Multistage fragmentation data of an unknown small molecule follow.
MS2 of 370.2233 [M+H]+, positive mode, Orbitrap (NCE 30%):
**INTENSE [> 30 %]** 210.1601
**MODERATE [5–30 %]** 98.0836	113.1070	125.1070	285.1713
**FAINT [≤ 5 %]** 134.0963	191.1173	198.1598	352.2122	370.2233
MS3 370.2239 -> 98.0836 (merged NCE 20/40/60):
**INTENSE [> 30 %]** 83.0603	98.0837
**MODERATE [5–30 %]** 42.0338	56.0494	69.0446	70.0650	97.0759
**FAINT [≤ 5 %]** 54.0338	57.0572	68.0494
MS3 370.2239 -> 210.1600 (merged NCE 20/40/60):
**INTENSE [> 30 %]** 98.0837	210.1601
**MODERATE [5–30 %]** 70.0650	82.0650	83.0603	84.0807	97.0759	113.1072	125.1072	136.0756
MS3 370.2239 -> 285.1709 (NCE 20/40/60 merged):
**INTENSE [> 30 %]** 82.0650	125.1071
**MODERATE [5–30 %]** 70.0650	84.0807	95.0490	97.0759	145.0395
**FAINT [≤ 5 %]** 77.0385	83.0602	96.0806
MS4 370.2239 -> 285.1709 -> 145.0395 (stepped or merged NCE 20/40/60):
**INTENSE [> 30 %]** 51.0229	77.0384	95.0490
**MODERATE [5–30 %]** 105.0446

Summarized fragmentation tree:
C20H28N5O2+ -(C15H18N3O2)-> C5H10N2+
C20H28N5O2+ -(C9H8N2O)-> C11H20N3O+
C20H28N5O2+ -(C4H7NO)-> C16H21N4O+ -(C8H16N2)-> C8H5N2O+
- Which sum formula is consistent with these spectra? C20H27N5O2
- Propose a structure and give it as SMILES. N1(C(C)C(=O)NC2CC2)CCN(CCc2nc(-c3ccccc3)no2)CC1
- Compound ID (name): N-cyclopropyl-2-{4-[2-(3-phenyl-1,2,4-oxadiazol-5-yl)ethyl]piperazin-1-yl}propanamide
